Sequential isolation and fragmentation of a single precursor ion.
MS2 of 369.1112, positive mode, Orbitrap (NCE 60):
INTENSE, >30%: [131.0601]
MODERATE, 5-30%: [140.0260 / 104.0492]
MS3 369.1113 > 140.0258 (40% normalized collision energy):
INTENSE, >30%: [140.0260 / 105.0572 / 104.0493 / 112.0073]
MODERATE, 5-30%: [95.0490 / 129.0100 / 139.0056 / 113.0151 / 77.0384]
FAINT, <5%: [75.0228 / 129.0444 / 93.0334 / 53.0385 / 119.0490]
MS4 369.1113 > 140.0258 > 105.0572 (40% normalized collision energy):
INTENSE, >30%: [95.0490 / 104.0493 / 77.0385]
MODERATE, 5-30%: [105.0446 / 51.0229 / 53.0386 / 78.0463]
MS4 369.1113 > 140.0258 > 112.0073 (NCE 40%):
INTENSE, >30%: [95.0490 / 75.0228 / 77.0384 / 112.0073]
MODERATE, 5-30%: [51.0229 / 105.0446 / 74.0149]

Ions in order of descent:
C19H18ClN4O2+ -(C12H11N3O2)-> C7H7ClN+ -(Cl)-> C7H7N+
C19H18ClN4O2+ -(C12H11N3O2)-> C7H7ClN+ -(CH2N)-> C6H5Cl+
1. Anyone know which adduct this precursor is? [M+H]+
2. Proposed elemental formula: C19H17ClN4O2
3. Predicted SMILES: O=C(NCc1nc2ccccc2[nH]1)C1CC(=O)N(c2ccc(Cl)cc2)C1
